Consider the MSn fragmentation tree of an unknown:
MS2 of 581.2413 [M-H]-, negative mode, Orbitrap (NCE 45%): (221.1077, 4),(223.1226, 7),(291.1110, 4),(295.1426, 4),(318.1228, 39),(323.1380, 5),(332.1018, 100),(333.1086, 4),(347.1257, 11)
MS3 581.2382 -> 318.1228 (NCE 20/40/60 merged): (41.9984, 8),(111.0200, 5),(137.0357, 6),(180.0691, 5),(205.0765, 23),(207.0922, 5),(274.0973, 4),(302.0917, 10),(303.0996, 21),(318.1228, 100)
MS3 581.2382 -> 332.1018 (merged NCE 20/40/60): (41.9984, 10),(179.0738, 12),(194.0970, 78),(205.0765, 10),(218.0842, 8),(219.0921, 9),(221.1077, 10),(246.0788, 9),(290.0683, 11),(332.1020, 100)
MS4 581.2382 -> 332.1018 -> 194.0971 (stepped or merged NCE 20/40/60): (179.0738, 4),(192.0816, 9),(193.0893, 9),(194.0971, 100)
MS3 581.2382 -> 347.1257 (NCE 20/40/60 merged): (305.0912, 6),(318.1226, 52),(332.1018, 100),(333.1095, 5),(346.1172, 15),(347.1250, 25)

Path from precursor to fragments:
C33H33N4O6- -(C14H17NO4)-> C19H16N3O2-
C33H33N4O6- -(C17H17N2)-> C16H16N2O6- -(C2H4NO6)-> C14H12N-
C33H33N4O6- -(C16H14N2)-> C17H19N2O6-
Question: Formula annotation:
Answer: C33H34N4O6
Question: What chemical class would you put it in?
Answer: Pyrroloindoles
Question: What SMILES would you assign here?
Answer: COC1C2(O)C(=O)N3C=CC(C)(C)c4[nH]c5ccccc5c4C=C3C(=O)N2C23C(CO)C(C)(C)N2c2ccccc2C13O
Question: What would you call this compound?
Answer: Okaramine D
Question: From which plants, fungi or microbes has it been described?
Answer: Penicillium simplicissimum
